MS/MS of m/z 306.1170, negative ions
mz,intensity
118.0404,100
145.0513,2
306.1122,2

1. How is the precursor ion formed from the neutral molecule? [M-H]-
2. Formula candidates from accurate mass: C16H21NO3S (+0.2 ppm), C14H15F2N5O (-0.6 ppm), C17H14FN5 (+3.1 ppm), C9H15F6N5 (+3.6 ppm); 15 CHNOPSFCl formulas within 5 ppm
3. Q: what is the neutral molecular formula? C14H15F2N5O
4. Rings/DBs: 9
5. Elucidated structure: O=C(NC1CCC(F)(F)CC1)c1cccnc1-n1cncn1
6. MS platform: Orbitrap ID-X
7. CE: NCE 30
